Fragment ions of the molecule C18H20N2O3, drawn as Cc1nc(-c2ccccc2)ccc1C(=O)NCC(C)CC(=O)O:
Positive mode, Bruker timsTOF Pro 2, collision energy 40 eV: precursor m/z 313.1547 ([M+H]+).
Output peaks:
141.071,12; 167.074,9 <C12H9N+>; 168.082,100 <C12H10N+>; 170.097,6 <C12H12N+>; 196.076,89 <C13H10NO+>; 198.092,5 <C13H12NO+>; 213.103,2 <C13H13N2O+>; 313.155,16 <C18H21N2O3+>
Ion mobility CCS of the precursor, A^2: 179.9
